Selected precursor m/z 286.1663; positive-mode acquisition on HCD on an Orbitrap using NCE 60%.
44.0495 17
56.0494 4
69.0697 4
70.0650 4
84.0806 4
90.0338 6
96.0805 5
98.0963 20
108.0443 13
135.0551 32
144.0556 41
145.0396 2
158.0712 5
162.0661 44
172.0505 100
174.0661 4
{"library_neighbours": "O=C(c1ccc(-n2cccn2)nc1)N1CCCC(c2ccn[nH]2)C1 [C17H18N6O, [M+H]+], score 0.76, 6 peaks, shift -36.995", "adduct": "[M+NH4]+", "formula": "C15H16N4O", "precursor_ion": "C15H20N5O+", "fragments": "135.0551 C7H7N2O+, 108.0443 C6H6NO+", "smiles": "n1c(CCn2cnc3ccccc32)noc1C1CCC1"}
